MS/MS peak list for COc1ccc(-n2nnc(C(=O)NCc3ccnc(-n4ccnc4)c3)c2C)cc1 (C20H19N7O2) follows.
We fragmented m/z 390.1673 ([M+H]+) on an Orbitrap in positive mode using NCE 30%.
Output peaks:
74.0963 8
131.0732 5
147.0676 25
159.0789 41 C9H9N3+
162.0913 61
173.0822 16 C9H9N4+
175.0978 15 C9H11N4+
188.0708 14
201.0771 100 C10H9N4O+
204.0891 13
390.1674 19 C20H20N7O2+
